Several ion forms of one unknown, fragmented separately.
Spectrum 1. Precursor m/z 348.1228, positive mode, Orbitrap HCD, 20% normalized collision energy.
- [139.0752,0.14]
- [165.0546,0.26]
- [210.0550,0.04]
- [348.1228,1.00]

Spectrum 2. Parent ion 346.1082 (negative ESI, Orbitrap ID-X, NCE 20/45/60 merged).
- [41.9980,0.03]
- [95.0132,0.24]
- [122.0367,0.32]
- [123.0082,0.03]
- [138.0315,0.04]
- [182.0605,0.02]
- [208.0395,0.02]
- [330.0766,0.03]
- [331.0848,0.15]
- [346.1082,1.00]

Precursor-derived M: 347.1155 from 348.1228 as [M+H]+, 347.1155 from 346.1082 as [M-H]-.
Formula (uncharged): C21H17NO4. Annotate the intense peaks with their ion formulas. from the [M-H]- precursor, 331.0848 C20H13NO4-, 330.0766 C20H12NO4-, 122.0367 C7H6O2-, 41.9980 CNO-. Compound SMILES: COc1cc(OC)cc(C(=O)Nc2ccc3c(c2)oc2ccccc23)c1.
